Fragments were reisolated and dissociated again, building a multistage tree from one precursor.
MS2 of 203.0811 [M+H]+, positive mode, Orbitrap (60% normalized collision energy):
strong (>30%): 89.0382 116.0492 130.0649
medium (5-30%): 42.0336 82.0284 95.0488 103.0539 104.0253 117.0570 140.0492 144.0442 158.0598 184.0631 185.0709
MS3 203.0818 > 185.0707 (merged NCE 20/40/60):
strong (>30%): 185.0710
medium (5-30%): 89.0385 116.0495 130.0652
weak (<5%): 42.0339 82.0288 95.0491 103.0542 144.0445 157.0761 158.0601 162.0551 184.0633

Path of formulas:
C11H11N2O2+ -(H2O)-> C11H9N2O+
Formula	C11H10N2O2
Smiles	c1(C(=O)O)ccccc1-n1ccc(C)n1
